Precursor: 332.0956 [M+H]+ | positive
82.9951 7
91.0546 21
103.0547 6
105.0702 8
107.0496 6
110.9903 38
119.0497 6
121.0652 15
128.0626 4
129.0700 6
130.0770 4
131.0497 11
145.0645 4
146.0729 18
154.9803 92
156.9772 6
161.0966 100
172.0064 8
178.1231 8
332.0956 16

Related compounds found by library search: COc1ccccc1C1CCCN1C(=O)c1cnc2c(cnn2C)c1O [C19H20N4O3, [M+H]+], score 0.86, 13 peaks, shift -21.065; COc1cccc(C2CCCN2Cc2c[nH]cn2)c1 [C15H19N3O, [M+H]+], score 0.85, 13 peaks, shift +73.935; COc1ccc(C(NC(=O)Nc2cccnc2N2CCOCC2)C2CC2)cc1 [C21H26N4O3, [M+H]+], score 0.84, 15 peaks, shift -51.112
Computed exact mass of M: 331.0878
Possible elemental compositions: C17H17NO4S (+1.5 ppm), C12H18ClN5O2S (+4.1 ppm), C9H22ClN5O2S2 (-6.1 ppm), C15H20ClFNO2P (-6.3 ppm), C9H15F6NO5 (+8.7 ppm); 67 CHNOPSFCl formulas within 10 ppm
Q: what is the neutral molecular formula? C17H17NO4S
Note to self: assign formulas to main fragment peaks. 178.1231 C11H16NO+, 161.0966 C11H13O+, 154.9803 C6H3O3S+, 146.0729 C10H10O+, 131.0497 C9H7O+, 121.0652 C8H9O+, 110.9903 C5H3OS+, 91.0546 C7H7+
Suggested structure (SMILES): COc1ccccc1C1(CNC(=O)c2ccc(C(=O)O)s2)CC1
Instrument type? Bruker timsTOF Pro 2
Which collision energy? 20/40/60 eV combined
Collision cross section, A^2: 177.4
